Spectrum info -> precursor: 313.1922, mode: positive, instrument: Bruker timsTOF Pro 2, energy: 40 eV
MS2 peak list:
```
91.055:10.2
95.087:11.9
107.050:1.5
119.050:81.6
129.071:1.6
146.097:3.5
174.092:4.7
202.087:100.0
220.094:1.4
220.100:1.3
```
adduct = [M+H-H2O]+
formula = C19H26N2O3
groups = amide, lactam, alcohol, benzene ring
smiles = O=C(NCC1(O)CCCCC1)c1cccc(CN2CCCC2=O)c1
name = N-[(1-hydroxycyclohexyl)methyl]-3-[(2-oxopyrrolidin-1-yl)methyl]benzamide
